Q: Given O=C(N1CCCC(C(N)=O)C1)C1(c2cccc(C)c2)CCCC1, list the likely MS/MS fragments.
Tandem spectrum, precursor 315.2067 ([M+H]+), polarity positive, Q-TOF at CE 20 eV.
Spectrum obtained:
105.0709(34)  129.1033(249)  159.1177(1000)
298.1800(57)  315.2070(234)
Collision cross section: 173.0
